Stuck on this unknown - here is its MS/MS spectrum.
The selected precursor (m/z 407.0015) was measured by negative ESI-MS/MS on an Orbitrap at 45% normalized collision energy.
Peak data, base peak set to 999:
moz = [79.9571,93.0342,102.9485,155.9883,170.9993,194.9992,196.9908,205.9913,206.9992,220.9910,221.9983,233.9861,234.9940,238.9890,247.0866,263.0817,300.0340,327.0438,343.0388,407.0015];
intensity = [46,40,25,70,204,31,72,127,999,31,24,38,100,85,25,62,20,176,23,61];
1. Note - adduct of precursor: [M-H]-
2. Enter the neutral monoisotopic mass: 408.0086
3. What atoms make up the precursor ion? C16H11N2O7S2-
4. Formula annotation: C16H12N2O7S2
5. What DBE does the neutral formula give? 12
6. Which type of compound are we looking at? Benzenoids > Naphthalenes > Naphthalene sulfonic acids and derivatives
7. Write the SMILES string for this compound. O=S(=O)(O)c1ccc(N=Nc2c(O)ccc3cc(S(=O)(=O)O)ccc23)cc1
8. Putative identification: Food Yellow 3 free acid
